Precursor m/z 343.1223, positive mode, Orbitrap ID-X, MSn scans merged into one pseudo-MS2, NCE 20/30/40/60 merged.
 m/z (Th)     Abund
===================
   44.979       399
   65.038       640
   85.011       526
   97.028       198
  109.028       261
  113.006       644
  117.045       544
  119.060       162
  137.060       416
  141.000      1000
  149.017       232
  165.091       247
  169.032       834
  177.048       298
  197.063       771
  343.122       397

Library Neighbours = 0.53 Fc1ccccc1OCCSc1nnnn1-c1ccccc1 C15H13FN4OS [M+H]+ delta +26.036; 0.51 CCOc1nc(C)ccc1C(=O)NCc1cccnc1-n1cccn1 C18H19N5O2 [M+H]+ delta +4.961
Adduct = [M+H]+
Candidate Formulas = C17H18N4O2S (-0.1 ppm), C17H24ClO3P (-0.4 ppm), C9H20ClFN8OS (-0.9 ppm), C11H21Cl2FN6O (+3.6 ppm); 38 CHNOPSFCl formulas within 5 ppm
Formula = C17H18N4O2S
Fragments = 197.063 C10H13O2S+, 169.032 C8H9O2S+, 65.038 C5H5+
Smiles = CCOc1ccc(OCCSc2nnnn2-c2ccccc2)cc1
